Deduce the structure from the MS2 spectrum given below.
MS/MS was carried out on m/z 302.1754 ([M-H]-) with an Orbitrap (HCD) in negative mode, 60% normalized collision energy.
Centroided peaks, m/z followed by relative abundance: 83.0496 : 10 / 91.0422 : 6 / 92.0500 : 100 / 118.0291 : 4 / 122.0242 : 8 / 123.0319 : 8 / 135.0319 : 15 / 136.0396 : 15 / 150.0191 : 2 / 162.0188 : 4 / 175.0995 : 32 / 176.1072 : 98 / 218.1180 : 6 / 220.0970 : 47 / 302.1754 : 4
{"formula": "C18H25NO3", "name": "cyclohexyl 4-(pentanoylamino)benzoate", "smiles": "CCCCC(=O)Nc1ccc(C(=O)OC2CCCCC2)cc1"}
